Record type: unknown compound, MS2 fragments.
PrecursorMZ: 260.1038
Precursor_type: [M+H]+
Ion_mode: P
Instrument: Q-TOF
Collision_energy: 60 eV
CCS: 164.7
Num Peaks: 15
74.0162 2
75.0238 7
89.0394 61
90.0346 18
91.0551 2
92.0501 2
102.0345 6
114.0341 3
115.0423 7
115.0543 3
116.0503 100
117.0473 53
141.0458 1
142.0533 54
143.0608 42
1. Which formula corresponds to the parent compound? C13H13N3O3
2. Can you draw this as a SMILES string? CC(NC(=O)c1cccc(-n2cccn2)c1)C(=O)O
